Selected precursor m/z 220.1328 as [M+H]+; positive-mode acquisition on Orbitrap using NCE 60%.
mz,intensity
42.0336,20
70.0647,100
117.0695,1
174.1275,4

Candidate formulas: C13H17NO2 (-1.8 ppm), C8H18ClN5 (+2.1 ppm), C6H17N7S (-5.0 ppm). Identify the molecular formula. C13H17NO2. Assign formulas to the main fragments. 174.1275 C12H16N+, 70.0647 C4H8N+, 42.0336 C2H4N+. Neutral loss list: CH2O2 (formic acid (or H2O + CO)) to 174.1275. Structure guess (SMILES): CN1CCC(c2ccccc2)CC1C(=O)O.
